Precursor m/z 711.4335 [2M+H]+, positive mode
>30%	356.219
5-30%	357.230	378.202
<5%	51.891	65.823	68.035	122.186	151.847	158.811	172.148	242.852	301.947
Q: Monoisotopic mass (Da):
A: 355.2121
Q: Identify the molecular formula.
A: C18H25N7O
Q: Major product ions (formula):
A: 356.219 C18H26N7O+, 68.035 C3H4N2+
Q: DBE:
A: 10
Q: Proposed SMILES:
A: Cc1c(C2CNCC2C(=O)N2CCN(c3cnccn3)CC2)cnn1C
Q: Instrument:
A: Bruker timsTOF Pro 2
Q: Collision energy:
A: 40 eV
Q: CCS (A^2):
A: 270.4
